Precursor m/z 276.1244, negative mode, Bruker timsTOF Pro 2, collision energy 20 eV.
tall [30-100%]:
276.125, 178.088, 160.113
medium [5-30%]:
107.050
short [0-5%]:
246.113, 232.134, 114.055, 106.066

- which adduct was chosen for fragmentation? [M-H]-
- what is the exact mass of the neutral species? 277.1314
- Give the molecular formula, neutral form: C15H19NO4
- Substructure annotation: carboxylic acid, amide, benzene ring, pyrrolidine
- Output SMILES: Cc1cccc(OC(C)C(=O)N2CCC(C(=O)O)C2)c1
